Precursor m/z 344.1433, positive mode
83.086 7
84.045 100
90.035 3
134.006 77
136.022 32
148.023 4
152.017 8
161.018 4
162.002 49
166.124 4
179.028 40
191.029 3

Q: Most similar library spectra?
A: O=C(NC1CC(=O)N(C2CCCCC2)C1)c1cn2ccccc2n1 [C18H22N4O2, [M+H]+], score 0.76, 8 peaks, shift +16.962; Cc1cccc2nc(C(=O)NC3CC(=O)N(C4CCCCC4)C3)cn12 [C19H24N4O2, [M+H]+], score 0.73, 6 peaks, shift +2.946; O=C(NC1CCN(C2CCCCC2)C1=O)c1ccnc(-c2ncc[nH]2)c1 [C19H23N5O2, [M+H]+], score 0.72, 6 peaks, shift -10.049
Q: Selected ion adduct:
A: [M+H]+
Q: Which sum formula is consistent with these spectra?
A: C18H21N3O2S
Q: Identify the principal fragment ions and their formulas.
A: 179.028 C8H7N2OS+; 162.002 C8H4NOS+; 136.022 C7H6NS+; 134.006 C7H4NS+; 84.045 C4H6NO+
Q: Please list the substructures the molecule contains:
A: amide; lactam; pyridine; thiophene
Q: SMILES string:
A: O=C(NC1CC(=O)N(C2CCCCC2)C1)c1cnc2ccsc2c1
Q: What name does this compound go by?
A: N-(1-cyclohexyl-5-oxopyrrolidin-3-yl)thieno[3,2-b]pyridine-6-carboxamide
Q: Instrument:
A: Bruker timsTOF Pro 2
Q: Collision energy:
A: 60 eV
Q: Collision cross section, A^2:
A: 190.6
